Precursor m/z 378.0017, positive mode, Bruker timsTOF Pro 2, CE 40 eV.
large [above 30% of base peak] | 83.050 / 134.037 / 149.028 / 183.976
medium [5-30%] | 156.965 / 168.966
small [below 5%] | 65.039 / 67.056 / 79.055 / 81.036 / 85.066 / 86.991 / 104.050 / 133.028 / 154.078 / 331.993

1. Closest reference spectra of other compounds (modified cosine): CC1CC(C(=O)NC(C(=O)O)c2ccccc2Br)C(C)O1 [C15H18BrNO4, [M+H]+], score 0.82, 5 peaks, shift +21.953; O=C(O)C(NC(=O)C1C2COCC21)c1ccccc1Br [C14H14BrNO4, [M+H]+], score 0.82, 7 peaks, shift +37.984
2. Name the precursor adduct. [M+H]+
3. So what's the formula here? C13H16BrNO5S
4. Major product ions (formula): 183.976 C7H7BrN+; 168.966 C7H6Br+; 156.965 C6H6Br+; 149.028 C5H9O3S+; 134.037 C8H6O2+; 85.066 C5H9O+; 83.050 C5H7O+
5. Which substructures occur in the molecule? carboxylic acid; sulfonamide; benzene ring; aryl bromide
6. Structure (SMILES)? O=S(=O)(CC1CCOC1)NC(C(=O)O)c1ccccc1Br
7. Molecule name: 2-(2-bromophenyl)-2-[(oxolan-3-yl)methanesulfonamido]acetic acid
